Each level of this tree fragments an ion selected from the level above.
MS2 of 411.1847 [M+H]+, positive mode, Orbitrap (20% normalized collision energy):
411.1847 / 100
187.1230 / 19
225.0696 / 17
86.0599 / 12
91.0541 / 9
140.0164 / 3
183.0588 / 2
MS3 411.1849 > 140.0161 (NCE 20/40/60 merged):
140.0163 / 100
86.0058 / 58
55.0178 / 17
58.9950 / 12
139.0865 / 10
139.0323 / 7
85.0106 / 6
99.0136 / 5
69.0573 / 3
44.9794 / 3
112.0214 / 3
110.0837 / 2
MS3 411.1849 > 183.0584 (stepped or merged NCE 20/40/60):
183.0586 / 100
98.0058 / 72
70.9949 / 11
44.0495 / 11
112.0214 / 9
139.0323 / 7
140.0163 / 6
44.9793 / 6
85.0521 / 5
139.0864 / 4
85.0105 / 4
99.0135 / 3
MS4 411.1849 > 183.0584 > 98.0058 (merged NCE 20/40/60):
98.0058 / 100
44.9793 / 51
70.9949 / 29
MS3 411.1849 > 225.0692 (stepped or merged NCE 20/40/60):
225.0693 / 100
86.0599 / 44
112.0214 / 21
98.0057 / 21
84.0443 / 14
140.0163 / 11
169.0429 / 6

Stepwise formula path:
C22H27N4O2S+ -(C16H21N3O)-> C6H6NOS+
C22H27N4O2S+ -(C14H16N2O)-> C8H11N2OS+ -(C4H7NO)-> C4H4NS+
C22H27N4O2S+ -(C12H14N2)-> C10H13N2O2S+
formula	C22H26N4O2S
smiles	Cc1nn(Cc2ccccc2)c(C)c1C1COCCN1C(=O)CCc1cncs1
